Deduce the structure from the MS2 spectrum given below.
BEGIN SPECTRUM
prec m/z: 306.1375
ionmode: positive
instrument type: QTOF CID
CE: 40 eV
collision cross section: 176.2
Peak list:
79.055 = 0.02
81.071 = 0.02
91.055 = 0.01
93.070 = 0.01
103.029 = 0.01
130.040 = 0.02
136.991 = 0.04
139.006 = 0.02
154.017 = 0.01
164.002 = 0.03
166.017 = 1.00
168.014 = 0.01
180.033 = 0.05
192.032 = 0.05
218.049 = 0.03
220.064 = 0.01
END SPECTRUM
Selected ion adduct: [M+H]+. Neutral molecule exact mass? 305.1295. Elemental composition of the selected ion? C16H21ClN3O+. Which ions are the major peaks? 192.032 C9H7ClN3+, 180.033 C8H7ClN3+, 166.017 C7H5ClN3+, 164.002 C7H3ClN3+, 136.991 C6H2ClN2+. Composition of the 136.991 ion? C6H2ClN2+. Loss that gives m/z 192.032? C7H14O. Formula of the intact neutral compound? C16H20ClN3O. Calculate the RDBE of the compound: 8. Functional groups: nitrile, pyridine, piperidine, aryl chloride. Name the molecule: 5-chloro-6-[4-(oxan-3-yl)piperidin-1-yl]pyridine-3-carbonitrile. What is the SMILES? N#Cc1cnc(N2CCC(C3CCCOC3)CC2)c(Cl)c1.
